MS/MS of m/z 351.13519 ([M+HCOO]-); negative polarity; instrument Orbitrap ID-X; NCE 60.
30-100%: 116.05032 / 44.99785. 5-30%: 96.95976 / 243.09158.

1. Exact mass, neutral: 306.1368
2. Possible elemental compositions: C11H20ClFN6O (-0.4 ppm), C19H18N2O2 (+0.5 ppm), C11H19F5N2O2 (+1.0 ppm), C8H21ClF2N6O2 (-4.2 ppm); 18 CHNOPSFCl formulas within 5 ppm
3. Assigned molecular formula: C19H18N2O2
4. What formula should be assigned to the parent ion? C20H19N2O4-
5. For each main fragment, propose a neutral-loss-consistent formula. 243.09158 C17H11N2-; 116.05032 C8H6N-
6. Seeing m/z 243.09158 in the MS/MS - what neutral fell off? C3H8O4
7. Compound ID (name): Fusarindole B
8. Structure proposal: OCC(O)C(c1c[nH]c2ccccc12)c1c[nH]c2ccccc12
